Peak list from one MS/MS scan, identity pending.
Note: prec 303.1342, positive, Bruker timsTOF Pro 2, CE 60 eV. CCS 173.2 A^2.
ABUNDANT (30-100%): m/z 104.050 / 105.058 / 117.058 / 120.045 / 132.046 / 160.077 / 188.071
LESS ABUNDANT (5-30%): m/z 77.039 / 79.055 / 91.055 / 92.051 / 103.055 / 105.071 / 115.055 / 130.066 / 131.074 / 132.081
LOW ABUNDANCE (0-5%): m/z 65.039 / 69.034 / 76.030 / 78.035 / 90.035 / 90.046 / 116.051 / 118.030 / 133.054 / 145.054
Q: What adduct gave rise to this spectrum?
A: [M+H]+
Q: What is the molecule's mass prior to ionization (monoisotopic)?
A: 302.1267
Q: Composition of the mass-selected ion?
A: C16H19N2O4+
Q: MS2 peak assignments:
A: 188.071 C11H10NO2+; 160.077 C10H10NO+; 132.046 C8H6NO+; 120.045 C7H6NO+; 117.058 C8H7N+; 115.055 C9H7+; 105.058 C7H7N+; 104.050 C7H6N+
Q: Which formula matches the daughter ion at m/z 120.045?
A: C7H6NO+
Q: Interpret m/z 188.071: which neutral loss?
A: C5H9NO2
Q: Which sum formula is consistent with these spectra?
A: C16H18N2O4
Q: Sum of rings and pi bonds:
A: 9
Q: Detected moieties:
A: carboxylic acid, amide, lactam, benzene ring, pyrrolidine
Q: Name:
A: (2R)-1-[4-(2-oxopyrrolidin-1-yl)benzoyl]pyrrolidine-2-carboxylic acid
Q: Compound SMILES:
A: O=C(O)C1CCCN1C(=O)c1ccc(N2CCCC2=O)cc1
